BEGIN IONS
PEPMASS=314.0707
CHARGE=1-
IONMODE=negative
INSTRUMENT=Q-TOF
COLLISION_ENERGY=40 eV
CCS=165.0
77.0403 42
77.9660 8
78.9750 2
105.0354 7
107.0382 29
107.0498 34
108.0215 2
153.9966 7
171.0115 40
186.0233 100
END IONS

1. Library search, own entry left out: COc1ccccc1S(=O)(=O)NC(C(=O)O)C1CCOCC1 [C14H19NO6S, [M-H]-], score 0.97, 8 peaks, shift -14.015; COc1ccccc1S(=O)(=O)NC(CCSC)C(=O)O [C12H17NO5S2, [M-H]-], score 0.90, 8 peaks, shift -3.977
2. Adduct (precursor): [M-H]-
3. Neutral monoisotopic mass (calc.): 315.0777
4. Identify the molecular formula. C13H17NO6S
5. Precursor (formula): C13H16NO6S-
6. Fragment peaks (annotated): 186.0233 C7H8NO3S-, 171.0115 C7H7O3S-, 153.9966 C6H4NO2S-, 107.0498 C7H7O-, 107.0382 C6H5NO-, 105.0354 C7H5O-, 77.9660 NO2S-, 77.0403 C6H5-
7. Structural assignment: COc1ccccc1S(=O)(=O)NC1(C(=O)O)CCOCC1
8. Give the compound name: 4-(2-methoxybenzenesulfonamido)oxane-4-carboxylic acid
